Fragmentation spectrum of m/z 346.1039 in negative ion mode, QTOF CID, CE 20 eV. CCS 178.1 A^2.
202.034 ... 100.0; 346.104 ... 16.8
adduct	[M-H]-
neutral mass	347.1106
formula	C15H12F3N7
fragments	202.034 C6H3F3N5-
smiles	CC(Nc1cc(C(F)(F)F)nc2ncnn12)c1nc2ccccc2[nH]1
name	N-[1-(1H-1,3-benzodiazol-2-yl)ethyl]-5-(trifluoromethyl)-[1,2,4]triazolo[1,5-a]pyrimidin-7-amine
